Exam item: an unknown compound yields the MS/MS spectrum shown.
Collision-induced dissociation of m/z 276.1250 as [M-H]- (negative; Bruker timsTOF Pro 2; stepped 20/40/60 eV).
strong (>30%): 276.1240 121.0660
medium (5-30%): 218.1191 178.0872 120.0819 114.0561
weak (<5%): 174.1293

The [M-H]- assignment implies a neutral mass of 276.1250 + 1.0073 = 277.1323 Da.
Searched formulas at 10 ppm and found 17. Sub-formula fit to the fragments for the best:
C8H19N7O2S +0.7 ppm, 87%
C15H19NO4 +3.1 ppm, 100%
C9H20N5O3P +6.9 ppm, 100%
C8H16FN7O3 +8.7 ppm, 100%
C10H17F2N5O2 -9.9 ppm, 100%
Tie-break: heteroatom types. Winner C15H19NO4 (+3.1 ppm, RDBE 7); runner-up C9H20N5O3P needs more element kinds.
How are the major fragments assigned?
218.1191 C13H16NO2-, loss of C2H2O2
178.0872 C10H12NO2-, loss of C5H6O2
174.1293 C12H16N-, loss of C3H2O4
121.0660 C8H9O-, loss of C7H9NO3
120.0819 C8H10N-, loss of C7H8O4
114.0561 C5H8NO2-, loss of C10H10O2
Observed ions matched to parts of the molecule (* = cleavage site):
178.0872 *NC(=O)COc1cc(C)ccc1C
121.0660 *Oc1cc(C)ccc1C
114.0561 *NC1CC(C(=O)O)C1
Confirmed: Cc1ccc(C)c(OCC(=O)NC2CC(C(=O)O)C2)c1 (C15H19NO4).
